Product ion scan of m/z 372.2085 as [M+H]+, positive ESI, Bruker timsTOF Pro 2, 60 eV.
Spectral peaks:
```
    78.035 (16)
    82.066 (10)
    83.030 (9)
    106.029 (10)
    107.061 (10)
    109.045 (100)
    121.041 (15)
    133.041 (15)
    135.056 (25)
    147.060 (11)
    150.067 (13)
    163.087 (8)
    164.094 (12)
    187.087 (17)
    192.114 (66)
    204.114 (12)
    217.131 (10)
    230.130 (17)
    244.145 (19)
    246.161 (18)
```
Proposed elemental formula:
C21H26FN3O2
Library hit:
6-{3-[(4-fluorophenyl)methyl]-3-(hydroxymethyl)pyrrolidin-1-yl}-N-propylpyridine-3-carboxamide
Which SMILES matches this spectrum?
CCCNC(=O)c1ccc(N2CCC(CO)(Cc3ccc(F)cc3)C2)nc1
